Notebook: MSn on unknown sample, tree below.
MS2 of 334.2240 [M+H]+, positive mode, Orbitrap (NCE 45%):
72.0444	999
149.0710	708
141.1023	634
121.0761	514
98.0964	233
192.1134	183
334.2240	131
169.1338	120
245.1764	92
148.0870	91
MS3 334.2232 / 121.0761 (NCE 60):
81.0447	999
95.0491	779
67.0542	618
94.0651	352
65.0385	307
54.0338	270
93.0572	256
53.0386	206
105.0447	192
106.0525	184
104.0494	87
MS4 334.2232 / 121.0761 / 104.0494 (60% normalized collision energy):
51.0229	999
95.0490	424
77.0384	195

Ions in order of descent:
C17H28N5O2+, minus C10H19N3O2 gives C7H9N2+, minus H3N gives C7H6N+
FORMULA	C17H27N5O2
NAME	4-{5H,6H,7H,8H-imidazo[1,5-a]pyridine-7-carbonyl}-N,N,3,3-tetramethylpiperazine-1-carboxamide
SMILES	CN(C)C(=O)N1CCN(C(=O)C2CCn3cncc3C2)C(C)(C)C1
